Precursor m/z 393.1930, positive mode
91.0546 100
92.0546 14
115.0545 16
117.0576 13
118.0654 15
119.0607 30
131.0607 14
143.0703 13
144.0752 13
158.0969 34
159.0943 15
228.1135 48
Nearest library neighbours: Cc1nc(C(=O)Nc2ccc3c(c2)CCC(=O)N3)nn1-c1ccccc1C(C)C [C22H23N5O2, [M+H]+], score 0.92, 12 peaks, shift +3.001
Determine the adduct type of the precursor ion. [M+H]+
Formulas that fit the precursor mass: C22H24N4O3 (+2.3 ppm), C16H31F3O5S (+3.3 ppm), C16H28F4O6 (+9.0 ppm); 91 CHNOPSFCl formulas within 10 ppm
What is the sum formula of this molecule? C22H24N4O3
Key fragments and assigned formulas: 228.1135 C13H14N3O+, 118.0654 C8H8N+, 117.0576 C8H7N+, 91.0546 C7H7+
Which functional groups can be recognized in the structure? ester, amide, methoxy, benzene ring
Report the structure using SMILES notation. COC(=O)Cc1ccccc1NC(=O)c1nc(C)n(-c2ccccc2C(C)C)n1
Which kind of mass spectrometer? Bruker timsTOF Pro 2
CE: 60 eV
Collision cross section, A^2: 196.0
